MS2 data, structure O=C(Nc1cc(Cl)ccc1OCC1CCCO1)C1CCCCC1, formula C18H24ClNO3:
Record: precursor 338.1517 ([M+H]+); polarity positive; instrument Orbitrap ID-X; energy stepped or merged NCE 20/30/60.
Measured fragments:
strong (>30%): 83.085 [C6H11+] 228.079 [C11H15ClNO2+] 55.054 [C4H7+]
medium (5-30%): 338.151 [C18H25ClNO3+] 111.080 [C7H11O+] 144.044 [C9H6NO+] 136.075 121.064 85.064 [C5H9O+]
weak (<5%): 67.054 [C5H7+] 96.045 [C5H6NO+] 186.055 [C11H8NO2+] 95.049 [C6H7O+] 210.068 [C11H13ClNO+] 43.018 [C2H3O+]
